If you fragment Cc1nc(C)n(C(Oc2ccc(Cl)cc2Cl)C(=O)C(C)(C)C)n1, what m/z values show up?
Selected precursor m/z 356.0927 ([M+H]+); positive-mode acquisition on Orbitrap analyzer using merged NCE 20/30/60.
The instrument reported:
Abundant (> 30 %): 57.0696	69.0695	111.0787	132.9604	138.0659	160.9554	231.0337	356.0924
Less abundant (5–30 %): 41.0384	55.0540	70.0773	98.0710	110.0709	162.9709	174.9711	188.9868	195.1364
Low abundance (≤ 5 %): 146.9759	153.0894	229.0287
